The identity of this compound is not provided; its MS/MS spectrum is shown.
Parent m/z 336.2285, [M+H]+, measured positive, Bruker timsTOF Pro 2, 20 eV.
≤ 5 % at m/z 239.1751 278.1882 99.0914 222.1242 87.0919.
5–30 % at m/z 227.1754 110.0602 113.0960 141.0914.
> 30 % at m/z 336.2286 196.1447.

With [M+H]+ as the ion type, we get M = 336.2285 - 1.0073 = 335.2212.
16 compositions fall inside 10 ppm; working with C18H29N3O3 (+1.0 ppm; RDBE 6).
Explaining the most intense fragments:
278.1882 C15H24N3O2+, loss of C3H6O
239.1751 C13H23N2O2+, loss of C5H7NO
227.1754 C12H23N2O2+, loss of C6H7NO
196.1447 C10H18N3O+, loss of C8H12O2
141.0914 C8H13O2+, loss of C10H17N3O
113.0960 C7H13O+, loss of C11H17N3O2
110.0602 C6H8NO+, loss of C12H22N2O2
Fragments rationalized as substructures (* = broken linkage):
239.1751 *CN1CCN(C(=O)C2CCCOC2CC)CC1
227.1754 *N1CCN(C(=O)C2CCCOC2CC)CC1
196.1447 *N1CCN(Cc2nc(C)c(C)o2)CC1
141.0914 *C(=O)C1CCCOC1CC
The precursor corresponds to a C18H29N3O3 species with structure C(=O)(C1CCCOC1CC)N1CCN(Cc2nc(C)c(C)o2)CC1.
